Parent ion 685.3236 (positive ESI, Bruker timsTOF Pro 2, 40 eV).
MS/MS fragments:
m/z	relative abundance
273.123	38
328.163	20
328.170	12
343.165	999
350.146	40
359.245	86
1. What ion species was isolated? [2M+H]+
2. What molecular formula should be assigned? C19H22N2O4
3. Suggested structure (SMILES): CCCc1cc(C(=O)Nc2ccc(OC3CCOC3)cc2)cc(=O)[nH]1
